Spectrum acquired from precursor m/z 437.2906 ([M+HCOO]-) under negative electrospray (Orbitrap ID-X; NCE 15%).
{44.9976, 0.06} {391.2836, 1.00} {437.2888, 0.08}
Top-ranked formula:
C24H40O4
Class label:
Bile acids, alcohols and derivatives
Biosynthetic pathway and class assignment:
Terpenoids > Steroids > Cholane steroids
Structure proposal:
CC(CCC(=O)O)C1CCC2C3C(O)CC4CC(O)CCC4(C)C3CCC12C
